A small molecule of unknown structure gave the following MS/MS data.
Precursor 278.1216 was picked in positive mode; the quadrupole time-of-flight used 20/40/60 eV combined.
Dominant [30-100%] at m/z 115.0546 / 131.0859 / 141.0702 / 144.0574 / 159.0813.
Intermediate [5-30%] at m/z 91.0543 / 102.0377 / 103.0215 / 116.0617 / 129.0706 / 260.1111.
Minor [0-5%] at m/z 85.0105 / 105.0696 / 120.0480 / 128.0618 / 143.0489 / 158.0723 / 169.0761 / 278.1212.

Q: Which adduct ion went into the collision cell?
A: [M+H]+
Q: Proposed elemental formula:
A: C15H19NO2S
Q: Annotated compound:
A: 2-(2-methylphenyl)-N-(1-oxo-1lambda4-thiolan-3-yl)cyclopropane-1-carboxamide
Q: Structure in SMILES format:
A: Cc1ccccc1C1CC1C(=O)NC1CCS(=O)C1
